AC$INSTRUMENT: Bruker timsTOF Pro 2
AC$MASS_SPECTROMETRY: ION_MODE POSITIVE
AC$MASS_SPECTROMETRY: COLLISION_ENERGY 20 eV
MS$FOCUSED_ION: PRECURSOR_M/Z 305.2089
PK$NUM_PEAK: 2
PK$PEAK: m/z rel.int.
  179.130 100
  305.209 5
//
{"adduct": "[M+H]+", "neutral_mass": "304.2012", "formula": "C15H24N6O", "precursor_ion": "C15H25N6O+", "fragments": "179.130 C9H15N4+", "groups": "tertiary amine; piperidine", "name": "1-{[3-(2-methylpropyl)-1,2,4-oxadiazol-5-yl]methyl}-3-[(1H-1,2,4-triazol-1-yl)methyl]piperidine", "smiles": "CC(C)Cc1noc(CN2CCCC(Cn3cncn3)C2)n1"}
